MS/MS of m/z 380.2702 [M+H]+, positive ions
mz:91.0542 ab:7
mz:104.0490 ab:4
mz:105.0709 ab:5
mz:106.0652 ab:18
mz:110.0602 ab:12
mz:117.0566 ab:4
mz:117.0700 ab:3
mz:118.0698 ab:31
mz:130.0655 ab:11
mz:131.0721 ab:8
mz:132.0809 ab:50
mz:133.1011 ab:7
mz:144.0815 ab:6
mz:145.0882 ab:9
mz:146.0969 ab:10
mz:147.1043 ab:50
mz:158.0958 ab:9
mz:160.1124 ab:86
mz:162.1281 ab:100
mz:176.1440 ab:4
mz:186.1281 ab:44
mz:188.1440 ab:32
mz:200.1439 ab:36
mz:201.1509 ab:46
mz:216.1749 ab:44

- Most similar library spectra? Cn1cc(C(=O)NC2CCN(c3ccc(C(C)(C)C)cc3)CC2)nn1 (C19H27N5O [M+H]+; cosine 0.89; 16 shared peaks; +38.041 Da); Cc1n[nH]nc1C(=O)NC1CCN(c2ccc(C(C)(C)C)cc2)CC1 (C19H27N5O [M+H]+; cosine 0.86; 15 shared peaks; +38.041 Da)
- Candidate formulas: C24H33N3O (+1.5 ppm), C20H39ClFNO2 (-6.4 ppm), C21H37N3OS (-7.4 ppm), C16H34FN5O4 (+9.1 ppm); 18 CHNOPSFCl formulas within 10 ppm
- what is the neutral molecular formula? C24H33N3O
- Note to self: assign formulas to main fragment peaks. 162.1281 C11H16N+, 160.1124 C11H14N+, 147.1043 C10H13N+
- Candidate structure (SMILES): CC(C)(C)c1ccc(N2CCC(NC3CCOC3c3cccnc3)CC2)cc1
- Instrument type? Bruker timsTOF Pro 2
- Collision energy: 60 eV
- CCS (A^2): 191.9
